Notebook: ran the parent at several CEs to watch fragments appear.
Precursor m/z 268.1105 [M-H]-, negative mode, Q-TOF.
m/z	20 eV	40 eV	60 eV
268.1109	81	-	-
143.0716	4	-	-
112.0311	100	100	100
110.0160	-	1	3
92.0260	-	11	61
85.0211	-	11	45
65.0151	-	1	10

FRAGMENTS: 112.0311 C4H3FN3-
FORMULA: C12H16FN3O3
SMILES: O=C(O)C(CNc1ncc(F)cn1)C1CCOCC1
NAME: 3-[(5-fluoropyrimidin-2-yl)amino]-2-(oxan-4-yl)propanoic acid
